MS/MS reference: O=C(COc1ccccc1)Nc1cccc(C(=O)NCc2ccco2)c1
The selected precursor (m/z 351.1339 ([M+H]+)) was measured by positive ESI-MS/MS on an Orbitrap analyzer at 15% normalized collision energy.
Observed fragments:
254.0813 100
283.1080 11
81.0335 11
351.1332 4
